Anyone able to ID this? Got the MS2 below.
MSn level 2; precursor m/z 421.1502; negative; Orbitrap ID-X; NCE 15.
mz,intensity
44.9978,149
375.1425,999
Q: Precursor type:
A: [M+HCOO]-
Q: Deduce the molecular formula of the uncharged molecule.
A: C20H24O7
Q: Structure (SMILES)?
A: COc1cc(C2c3cc(O)c(OC)cc3CC(O)(CO)C2CO)ccc1O
Q: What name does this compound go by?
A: Cycloolivil
Q: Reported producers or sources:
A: Cerbera manghas, Olea capensis, Stereospermum kunthianum, Olea europaea and others
